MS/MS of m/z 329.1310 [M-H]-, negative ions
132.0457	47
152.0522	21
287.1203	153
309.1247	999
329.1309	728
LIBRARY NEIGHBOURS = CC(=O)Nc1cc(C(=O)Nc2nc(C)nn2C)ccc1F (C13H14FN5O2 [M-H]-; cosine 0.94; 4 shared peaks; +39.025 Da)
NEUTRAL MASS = 330.1380
CANDIDATE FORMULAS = C18H19FN2O3 (+0.9 ppm), C13H22F4N2OS (-1.9 ppm), C16H18F4N2O (+8.3 ppm); 58 CHNOPSFCl formulas within 10 ppm
FORMULA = C18H19FN2O3
PRECURSOR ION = C18H18FN2O3-
FRAGMENTS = 309.1247 C18H17N2O3-, 287.1203 C16H16FN2O2-, 132.0457 C8H6NO-
SMILES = CCOCc1cccc(NC(=O)c2ccc(F)c(NC(C)=O)c2)c1
INSTRUMENT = Bruker timsTOF Pro 2
COLLISION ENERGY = 20 eV
CCS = 186.5
